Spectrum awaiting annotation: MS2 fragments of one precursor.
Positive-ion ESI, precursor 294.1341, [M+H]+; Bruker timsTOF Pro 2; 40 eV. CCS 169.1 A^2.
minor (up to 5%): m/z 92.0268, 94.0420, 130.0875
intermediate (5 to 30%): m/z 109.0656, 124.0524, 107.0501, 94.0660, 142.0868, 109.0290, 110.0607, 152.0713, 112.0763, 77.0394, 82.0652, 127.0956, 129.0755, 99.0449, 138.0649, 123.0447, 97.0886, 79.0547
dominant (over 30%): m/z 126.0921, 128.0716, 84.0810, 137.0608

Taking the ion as [M+H]+, the neutral mass is 294.1341 - 1.0073 = 293.1268 Da.
Q: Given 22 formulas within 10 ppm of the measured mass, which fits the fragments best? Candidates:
C8H19N7O3S -0.6 ppm, 97%
C15H19NO5 +1.7 ppm, 96%
C9H20N5O4P +5.2 ppm, 97%
C8H16FN7O4 +7.0 ppm, 97%
Fragment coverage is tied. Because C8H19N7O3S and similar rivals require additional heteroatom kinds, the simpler C15H19NO5 is chosen (+1.7 ppm; RDBE 7).
So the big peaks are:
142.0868 C7H12NO2+, loss of C8H8O3
137.0608 C8H9O2+, loss of C7H11NO3
128.0716 C6H10NO2+, loss of C9H10O3
126.0921 C7H12NO+, loss of C8H8O4
124.0524 C7H8O2+, loss of C8H12NO3
109.0656 C7H9O+, loss of C8H11NO4
107.0501 C7H7O+, loss of C8H13NO4
94.0660 C6H8N+, loss of C9H12O5
84.0810 C5H10N+, loss of C10H10O5; tetrahydropyridinium (piperidine type)
Likely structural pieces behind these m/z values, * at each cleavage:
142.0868 *OCC(=O)N1CCCC(*)C1
137.0608 *COc1ccc(OC)cc1
128.0716 *N1CCCC(C(=O)O)C1
126.0921 *CC(=O)N1CCCC(*)C1
This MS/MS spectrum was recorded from C1(C(=O)O)CCCN(C(=O)COc2ccc(OC)cc2)C1, which has the formula C15H19NO5.
